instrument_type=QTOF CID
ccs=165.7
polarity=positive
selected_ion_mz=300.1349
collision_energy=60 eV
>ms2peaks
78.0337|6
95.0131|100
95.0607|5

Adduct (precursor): [M+H]+. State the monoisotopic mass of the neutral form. 299.1270. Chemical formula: C16H17N3O3. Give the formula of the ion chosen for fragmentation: C16H18N3O3+. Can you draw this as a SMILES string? O=C(Nc1ccccn1)C1CCCN(C(=O)c2ccco2)C1.
